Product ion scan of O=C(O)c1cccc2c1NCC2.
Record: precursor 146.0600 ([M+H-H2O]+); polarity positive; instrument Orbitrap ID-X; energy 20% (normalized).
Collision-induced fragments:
          mz          int
-------------------------
    146.0596          999
    118.0647          372
     91.0539           52
